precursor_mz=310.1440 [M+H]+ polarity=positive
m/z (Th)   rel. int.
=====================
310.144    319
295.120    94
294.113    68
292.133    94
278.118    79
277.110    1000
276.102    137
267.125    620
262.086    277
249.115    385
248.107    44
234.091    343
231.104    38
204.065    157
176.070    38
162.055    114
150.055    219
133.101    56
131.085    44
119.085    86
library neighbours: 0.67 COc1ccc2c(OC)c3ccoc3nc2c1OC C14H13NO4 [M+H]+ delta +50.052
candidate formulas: C19H19NO3 (+0.7 ppm), C9H17F2N7O3 (+2.0 ppm), C11H23N3O5S (+2.9 ppm), C16H20FNO4 (-3.0 ppm), C14H19F4NO2 (+5.0 ppm); 16 CHNOPSFCl formulas within 5 ppm
formula: C19H19NO3
smiles: Cc1cc(C)cc(C)c1-c1c(O)[nH]c2cc(OC)ccc2c1=O
instrument: Orbitrap ID-X
collision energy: 60% (normalized)
